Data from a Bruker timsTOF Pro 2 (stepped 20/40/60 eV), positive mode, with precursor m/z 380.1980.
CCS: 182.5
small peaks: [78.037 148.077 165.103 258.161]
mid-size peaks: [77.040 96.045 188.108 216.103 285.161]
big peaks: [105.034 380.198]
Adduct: [M+H]+
Formula: C22H25N3O3
Smiles: C1CC(C(=O)N2CCC(Oc3ccccn3)C2)CCN1C(=O)c1ccccc1
